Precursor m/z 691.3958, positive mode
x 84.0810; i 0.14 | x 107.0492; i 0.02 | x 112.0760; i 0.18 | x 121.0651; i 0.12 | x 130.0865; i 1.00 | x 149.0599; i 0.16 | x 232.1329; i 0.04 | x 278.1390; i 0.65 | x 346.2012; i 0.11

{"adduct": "[2M+H]+", "formula": "C20H27NO4", "smiles": "CC1(C(=O)O)CCN(C(=O)CCc2cccc(OC3CCCC3)c2)C1", "instrument": "Bruker timsTOF Pro 2", "collision_energy": "60 eV", "ccs": "266.0"}
